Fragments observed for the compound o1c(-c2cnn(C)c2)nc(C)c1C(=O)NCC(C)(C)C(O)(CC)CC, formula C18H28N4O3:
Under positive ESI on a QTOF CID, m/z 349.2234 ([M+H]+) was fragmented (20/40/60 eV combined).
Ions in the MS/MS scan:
M/Z | abundance % | annotation
108.0562 | 11 | 
109.0406 | 20 | C5H5N2O+
134.0720 | 16 | C7H8N3+
162.0670 | 12 | C8H8N3O+
164.0826 | 7 | C8H10N3O+
190.0620 | 24 | C9H8N3O2+
207.0884 | 3 | C9H11N4O2+
219.0888 | 23 | C10H11N4O2+
247.1201 | 5 | C12H15N4O2+
331.2135 | 8 | C18H27N4O2+
349.2251 | 100 | C18H29N4O3+
Collision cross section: 192.7
